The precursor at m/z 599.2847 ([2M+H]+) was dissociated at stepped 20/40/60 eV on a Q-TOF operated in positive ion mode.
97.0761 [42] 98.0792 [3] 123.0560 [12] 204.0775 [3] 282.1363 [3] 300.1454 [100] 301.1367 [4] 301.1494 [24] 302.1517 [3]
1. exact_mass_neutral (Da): 299.1382
2. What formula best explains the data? C15H17N5O2
3. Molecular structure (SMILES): Cc1c(C(=O)Nc2cccc(N3CCNC3=O)c2)cnn1C
4. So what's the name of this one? 1,5-dimethyl-N-[3-(2-oxoimidazolidin-1-yl)phenyl]-1H-pyrazole-4-carboxamide
